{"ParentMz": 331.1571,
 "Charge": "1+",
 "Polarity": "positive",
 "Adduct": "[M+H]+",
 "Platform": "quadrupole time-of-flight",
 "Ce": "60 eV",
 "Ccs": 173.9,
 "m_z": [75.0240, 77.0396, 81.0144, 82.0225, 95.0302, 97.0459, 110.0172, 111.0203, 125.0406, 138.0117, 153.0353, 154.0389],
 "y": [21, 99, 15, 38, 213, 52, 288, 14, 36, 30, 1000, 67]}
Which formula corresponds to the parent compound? C17H19FN4O2. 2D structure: COc1ccc(C(=O)N2CCC(Nc3cccnn3)CC2)c(F)c1.
